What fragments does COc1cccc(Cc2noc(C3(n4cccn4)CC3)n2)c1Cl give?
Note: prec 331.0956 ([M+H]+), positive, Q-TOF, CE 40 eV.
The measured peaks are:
80.0508   27 | 81.0464   9 | 89.0394   3 | 91.0555   9 | 105.0347   29 | 107.0612   48 | 112.0038   13 | 125.0162   40 | 155.0267   100 | 162.0796   3 | 179.0365   6 | 180.0297   16 | 181.0171   4 | 189.0669   6
Ion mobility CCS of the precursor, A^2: 172.3
